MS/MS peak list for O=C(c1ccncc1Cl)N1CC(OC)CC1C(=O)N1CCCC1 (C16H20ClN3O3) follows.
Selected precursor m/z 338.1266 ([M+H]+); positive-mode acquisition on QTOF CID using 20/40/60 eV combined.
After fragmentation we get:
strong (>30%): 139.9902 [C6H3ClNO+] 239.0586 [C11H12ClN2O2+] 111.9952 [C5H3ClN+]
medium (5-30%): 338.1269 [C16H21ClN3O3+] 267.0533 [C12H12ClN2O3+] 84.9840
weak (<5%): 207.0321 [C10H8ClN2O+] 98.0602 [C5H8NO+]
